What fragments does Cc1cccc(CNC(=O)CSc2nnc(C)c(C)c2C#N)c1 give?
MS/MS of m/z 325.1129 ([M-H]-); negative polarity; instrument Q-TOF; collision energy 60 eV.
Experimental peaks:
Mz:65.014; I:3 | Mz:81.976; I:31; label:C3NS- | Mz:89.014; I:24 | Mz:91.030; I:10 | Mz:104.049; I:2; label:C7H6N- | Mz:105.033; I:2 | Mz:116.048; I:2; label:C8H6N- | Mz:117.046; I:13; label:C7H5N2- | Mz:132.056; I:25; label:C7H6N3- | Mz:134.007; I:100; label:C7H4NS- | Mz:135.001; I:6; label:C6H3N2S- | Mz:146.060; I:4; label:C9H8NO- | Mz:146.066; I:5 | Mz:159.071; I:2 | Mz:164.028; I:35; label:C7H6N3S-
